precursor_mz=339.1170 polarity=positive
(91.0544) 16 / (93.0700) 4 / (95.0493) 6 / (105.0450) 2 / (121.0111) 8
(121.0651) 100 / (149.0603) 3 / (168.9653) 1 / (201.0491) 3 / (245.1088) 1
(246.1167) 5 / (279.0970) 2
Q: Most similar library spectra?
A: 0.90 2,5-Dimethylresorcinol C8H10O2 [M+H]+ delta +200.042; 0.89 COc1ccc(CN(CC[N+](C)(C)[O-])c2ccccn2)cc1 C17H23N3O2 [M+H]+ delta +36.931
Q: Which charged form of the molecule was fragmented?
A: [M+H]+
Q: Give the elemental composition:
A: C19H18N2O2S
Q: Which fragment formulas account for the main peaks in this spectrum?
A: 201.0491 C11H9N2S+; 121.0651 C8H9O+; 121.0111 C7H5S+; 93.0700 C7H9+; 91.0544 C7H7+
Q: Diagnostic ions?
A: 91.0544 = benzyl/tropylium
Q: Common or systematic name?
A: methyl [(3-cyano-5,6,7,8-tetrahydro-2-quinolinyl)sulfanyl](phenyl)acetate
Q: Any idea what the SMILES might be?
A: COC(=O)C(Sc1nc2c(cc1C#N)CCCC2)c1ccccc1
Q: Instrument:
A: Orbitrap ID-X
Q: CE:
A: NCE 60%
